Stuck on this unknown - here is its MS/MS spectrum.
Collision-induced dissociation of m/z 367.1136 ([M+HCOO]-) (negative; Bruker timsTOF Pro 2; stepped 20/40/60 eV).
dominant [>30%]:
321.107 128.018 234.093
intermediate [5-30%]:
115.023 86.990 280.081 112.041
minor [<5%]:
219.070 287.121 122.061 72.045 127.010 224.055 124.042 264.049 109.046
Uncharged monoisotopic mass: 322.1151. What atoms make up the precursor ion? C17H20FN2O4S-. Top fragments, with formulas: 321.107 C16H18FN2O2S-; 128.018 C5H6NOS-; 115.023 C5H7OS-; 86.990 C3H3OS-. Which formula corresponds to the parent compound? C16H19FN2O2S. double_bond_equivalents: 8. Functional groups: amide, thioether, benzene ring, aryl fluoride. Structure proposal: Cc1cc(CSC(C)C(=O)NCCc2ccc(F)cc2)on1. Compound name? N-[2-(4-fluorophenyl)ethyl]-2-{[(3-methyl-1,2-oxazol-5-yl)methyl]sulfanyl}propanamide.
